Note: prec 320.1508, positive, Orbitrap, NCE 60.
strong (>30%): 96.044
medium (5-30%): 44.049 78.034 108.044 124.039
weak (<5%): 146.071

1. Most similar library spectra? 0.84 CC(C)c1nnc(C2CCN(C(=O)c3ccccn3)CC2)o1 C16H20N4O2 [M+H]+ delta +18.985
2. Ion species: [M+H]+
3. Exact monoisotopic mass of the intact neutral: 319.1433
4. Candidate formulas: C10H19ClFN9 (-0.2 ppm), C18H17N5O (+0.7 ppm), C7H20ClF2N9O (-3.8 ppm), C16H22N3O2P (-4.5 ppm); 18 CHNOPSFCl formulas within 5 ppm
5. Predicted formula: C18H17N5O
6. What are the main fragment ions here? 108.044 C6H6NO+, 96.044 C5H6NO+, 78.034 C5H4N+, 44.049 C2H6N+
7. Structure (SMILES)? N#Cc1ccc(N2CC3CN(C(=O)c4ccccn4)CC3C2)nc1
